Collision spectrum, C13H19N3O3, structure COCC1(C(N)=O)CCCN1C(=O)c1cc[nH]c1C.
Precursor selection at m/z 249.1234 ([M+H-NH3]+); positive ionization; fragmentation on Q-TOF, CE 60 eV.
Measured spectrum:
mz,intensity
67.018,4
80.050,23
82.066,22
86.061,3
108.045,100
114.093,11
